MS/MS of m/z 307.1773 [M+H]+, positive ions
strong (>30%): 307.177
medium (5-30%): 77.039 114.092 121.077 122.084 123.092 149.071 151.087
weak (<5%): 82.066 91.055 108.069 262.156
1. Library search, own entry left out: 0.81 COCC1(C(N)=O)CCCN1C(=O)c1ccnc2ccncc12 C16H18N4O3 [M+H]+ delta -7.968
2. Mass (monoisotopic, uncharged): 306.1692
3. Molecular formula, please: C15H22N4O3
4. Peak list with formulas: 151.087 C8H11N2O+, 149.071 C8H9N2O+, 122.084 C7H10N2+, 121.077 C7H9N2+, 114.092 C6H12NO+
5. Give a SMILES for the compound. CCc1nnc(C)cc1C(=O)N1CCCC1(COC)C(N)=O
6. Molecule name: 1-(3-ethyl-6-methylpyridazine-4-carbonyl)-2-(methoxymethyl)pyrrolidine-2-carboxamide
7. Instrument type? Bruker timsTOF Pro 2
8. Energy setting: 20/40/60 eV combined
9. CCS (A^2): 173.0
